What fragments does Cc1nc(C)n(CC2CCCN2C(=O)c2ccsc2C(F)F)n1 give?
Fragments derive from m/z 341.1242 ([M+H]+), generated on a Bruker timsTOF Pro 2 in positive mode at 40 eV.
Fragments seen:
Major (over 30%):
160.987 [C6H3F2OS+] 244.061 [C11H12F2NOS+]
Moderate (5 to 30%):
132.992 [C5H3F2S+]
